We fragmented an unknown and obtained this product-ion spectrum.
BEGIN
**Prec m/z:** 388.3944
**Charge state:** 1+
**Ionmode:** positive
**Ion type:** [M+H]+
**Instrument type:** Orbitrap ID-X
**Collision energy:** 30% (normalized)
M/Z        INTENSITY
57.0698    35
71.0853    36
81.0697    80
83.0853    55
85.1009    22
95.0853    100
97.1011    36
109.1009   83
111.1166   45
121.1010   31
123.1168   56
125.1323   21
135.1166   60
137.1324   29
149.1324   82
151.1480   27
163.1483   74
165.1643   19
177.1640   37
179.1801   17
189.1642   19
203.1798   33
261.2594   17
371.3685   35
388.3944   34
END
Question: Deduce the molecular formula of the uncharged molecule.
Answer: C27H49N
Question: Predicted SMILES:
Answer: CC(C)CCCC(C)C1CCC2C3CCC4CC(N)CCC4(C)C3CCC12C
